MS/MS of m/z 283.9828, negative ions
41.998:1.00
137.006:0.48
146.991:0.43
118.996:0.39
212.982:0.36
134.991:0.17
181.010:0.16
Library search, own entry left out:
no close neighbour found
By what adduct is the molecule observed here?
[M-H]-
Formulas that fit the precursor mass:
C8H4ClN5O5 (-0.1 ppm), C11H5F2NO4S (-2.3 ppm), C12H6F3NS2 (+2.5 ppm), C9H8ClN5S2 (-3.1 ppm), C10H3N7S2 (+3.3 ppm); 21 CHNOPSFCl formulas within 5 ppm
Which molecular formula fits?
C11H5F2NO4S
Compound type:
Organoheterocyclic compounds / Benzodioxoles
functional_groups:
imide, thioether, benzene ring
Can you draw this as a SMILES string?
c1cc(C=C2SC(=O)NC2=O)cc2c1OC(F)(F)O2
Instrument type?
Orbitrap ID-X
Collision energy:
NCE 60
